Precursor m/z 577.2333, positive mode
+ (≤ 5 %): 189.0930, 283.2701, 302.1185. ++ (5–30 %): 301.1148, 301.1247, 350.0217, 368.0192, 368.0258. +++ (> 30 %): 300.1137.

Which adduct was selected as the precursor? [2M+Na]+
What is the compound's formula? C14H16FN3O2
Which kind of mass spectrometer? Bruker timsTOF Pro 2
Collision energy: 40 eV
Collision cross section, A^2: 258.3
